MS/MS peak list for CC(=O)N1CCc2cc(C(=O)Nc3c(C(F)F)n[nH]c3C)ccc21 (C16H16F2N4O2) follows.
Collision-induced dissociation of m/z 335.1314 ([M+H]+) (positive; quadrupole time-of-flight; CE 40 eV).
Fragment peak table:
118.066 41
136.051 24
146.061 307
154.042 45
188.072 217 C11H10NO2+
197.109 50
210.103 32 C13H12N3+
211.110 22
226.102 22
253.110 999
254.094 25 C14H12N3O2+
295.120 41 C16H15N4O2+
